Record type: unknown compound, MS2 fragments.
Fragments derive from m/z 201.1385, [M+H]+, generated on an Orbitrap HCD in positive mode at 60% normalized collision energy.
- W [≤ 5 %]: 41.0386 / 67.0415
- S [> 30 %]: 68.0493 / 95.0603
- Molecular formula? C13H16N2
- Output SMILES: Cc1cccc(C(C)c2cnc[nH]2)c1C
- Title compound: 4-[(1S)-1-(2,3-dimethylphenyl)ethyl]-1H-imidazole
